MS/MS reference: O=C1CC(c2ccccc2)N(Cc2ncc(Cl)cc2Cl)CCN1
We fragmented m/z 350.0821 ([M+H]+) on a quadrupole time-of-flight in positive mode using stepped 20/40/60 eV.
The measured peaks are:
Intense (over 30%): 174.092 / 159.972 / 131.050 / 103.055 / 246.020 | Moderate (5 to 30%): 350.083 / 123.996 / 332.072 / 125.003 / 333.057 / 203.015 / 77.040 | Faint (up to 5%): 130.066 / 147.973 / 132.961 / 245.025
